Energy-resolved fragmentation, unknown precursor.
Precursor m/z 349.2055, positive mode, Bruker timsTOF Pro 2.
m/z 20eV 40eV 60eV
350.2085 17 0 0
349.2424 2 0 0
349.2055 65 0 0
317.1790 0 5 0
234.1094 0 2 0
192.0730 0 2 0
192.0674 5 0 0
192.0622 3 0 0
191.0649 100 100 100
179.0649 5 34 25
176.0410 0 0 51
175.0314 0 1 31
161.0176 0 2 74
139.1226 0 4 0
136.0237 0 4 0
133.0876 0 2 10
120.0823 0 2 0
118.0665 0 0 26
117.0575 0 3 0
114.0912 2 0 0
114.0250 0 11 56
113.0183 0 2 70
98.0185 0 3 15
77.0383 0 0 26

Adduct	[M+H]+
Fragments	191.0649 C10H11N2S+; 179.0649 C9H11N2S+; 176.0410 C9H8N2S+; 175.0314 C9H7N2S+; 161.0176 C8H5N2S+; 77.0383 C6H5+
Formula	C18H28N4OS
Name	N-({3-cyclopropyl-6-methylimidazo[2,1-b][1,3]thiazol-5-yl}methyl)-1-(2-methoxyethyl)piperidin-4-amine
Smiles	COCCN1CCC(NCc2c(C)nc3scc(C4CC4)n23)CC1
